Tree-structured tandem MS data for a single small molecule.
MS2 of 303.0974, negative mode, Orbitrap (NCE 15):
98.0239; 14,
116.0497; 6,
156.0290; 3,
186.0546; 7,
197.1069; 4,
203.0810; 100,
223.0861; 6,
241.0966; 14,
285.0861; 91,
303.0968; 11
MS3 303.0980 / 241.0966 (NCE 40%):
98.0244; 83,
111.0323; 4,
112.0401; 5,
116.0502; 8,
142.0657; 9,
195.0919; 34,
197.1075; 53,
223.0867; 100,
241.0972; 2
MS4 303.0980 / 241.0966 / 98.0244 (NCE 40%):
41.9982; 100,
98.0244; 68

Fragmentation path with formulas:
C15H15N2O5-, minus CH2O3 gives C14H13N2O2-, minus C10H9N gives C4H4NO2-
Question: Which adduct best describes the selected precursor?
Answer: [M-H]-
Question: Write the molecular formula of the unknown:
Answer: C15H16N2O5
Question: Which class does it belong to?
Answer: Organic acids and derivatives > Carboxylic acids and derivatives > Amino acids, peptides, and analogues
Question: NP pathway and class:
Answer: Amino acids and Peptides / Small peptides
Question: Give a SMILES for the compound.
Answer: OC(=O)C(Cc1c[nH]c2ccccc12)NC(=O)CCC(=O)O
Question: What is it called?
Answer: N-(3-carboxypropanoyl)tryptophan
Question: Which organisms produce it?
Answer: Glycine max
